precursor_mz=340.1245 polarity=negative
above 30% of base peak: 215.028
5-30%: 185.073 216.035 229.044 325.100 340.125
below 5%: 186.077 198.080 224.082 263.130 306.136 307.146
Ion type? [M-H]-
Mass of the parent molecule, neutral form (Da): 341.1310
Possible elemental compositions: C17H19N5OS (+2.2 ppm), C14H17F6N3 (-2.6 ppm), C11H19ClF3N7 (-7.3 ppm); 54 CHNOPSFCl formulas within 10 ppm
Molecular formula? C17H19N5OS
Exercise: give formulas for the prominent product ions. 325.100 C16H15N5OS-, 229.044 C12H9N2OS-, 215.028 C11H7N2OS-, 185.073 C11H9N2O-
From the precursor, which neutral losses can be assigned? CH3 (a methyl radical) to 325.100
Give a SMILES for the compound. CCc1nnc(CSc2nc(=O)c(C)c(-c3ccccc3)[nH]2)n1C
Instrument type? Bruker timsTOF Pro 2
Which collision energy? 40 eV
CCS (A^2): 189.4
